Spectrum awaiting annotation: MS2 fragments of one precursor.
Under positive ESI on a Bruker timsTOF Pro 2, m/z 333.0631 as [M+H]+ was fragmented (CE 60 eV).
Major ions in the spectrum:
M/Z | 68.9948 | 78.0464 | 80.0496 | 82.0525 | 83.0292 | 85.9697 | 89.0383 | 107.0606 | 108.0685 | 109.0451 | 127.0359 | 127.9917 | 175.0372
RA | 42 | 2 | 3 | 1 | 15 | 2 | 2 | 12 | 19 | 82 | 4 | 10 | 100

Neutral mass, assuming [M+H]+: 333.0631 - 1.0073 = 332.0558 Da.
Elemental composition C12H11F3N4O2S (+1.0 ppm, RDBE 8), picked from 100 formulas within 10 ppm.
Explaining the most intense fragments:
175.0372 C8H6F3O+, loss of C4H6N4OS
127.9917 C3H2N3OS+, loss of C9H10F3NO
127.0359 C7H5F2+, loss of C5H7FN4O2S
68.9948 CF3+, loss of C11H12N4O2S
Conclusion: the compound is CN(Cc1ccc(OC(F)(F)F)cc1)C(=O)Nc1nncs1, formula C12H11F3N4O2S.
